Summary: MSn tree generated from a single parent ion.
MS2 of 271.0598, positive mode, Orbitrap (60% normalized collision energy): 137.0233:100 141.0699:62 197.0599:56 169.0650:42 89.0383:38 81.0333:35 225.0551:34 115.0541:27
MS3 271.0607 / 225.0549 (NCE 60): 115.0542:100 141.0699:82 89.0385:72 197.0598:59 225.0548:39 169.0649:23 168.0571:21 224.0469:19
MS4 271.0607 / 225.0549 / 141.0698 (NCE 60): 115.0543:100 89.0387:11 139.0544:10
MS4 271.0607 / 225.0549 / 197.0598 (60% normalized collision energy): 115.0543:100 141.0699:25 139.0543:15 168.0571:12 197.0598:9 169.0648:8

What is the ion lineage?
C15H11O5+, minus CH2O2 gives C14H9O3+, minus CO gives C13H9O2+
adduct	[M+H]+
formula	C15H10O5
np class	Shikimates and Phenylpropanoids; Flavonoids
name	7,3',4'-Trihydroxyflavone
smiles	O=c1cc(-c2ccc(O)c(O)c2)oc2cc(O)ccc12
